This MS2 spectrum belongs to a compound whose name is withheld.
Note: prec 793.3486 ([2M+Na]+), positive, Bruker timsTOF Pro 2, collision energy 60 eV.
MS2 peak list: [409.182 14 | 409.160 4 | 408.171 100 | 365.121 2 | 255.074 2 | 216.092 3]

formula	C21H24FN3O3
smiles	CCCOc1cc(OC)ccc1C(=O)NCCc1nc2cc(F)ccc2n1C
name	N-[2-(5-fluoro-1-methyl-1H-1,3-benzodiazol-2-yl)ethyl]-4-methoxy-2-propoxybenzamide
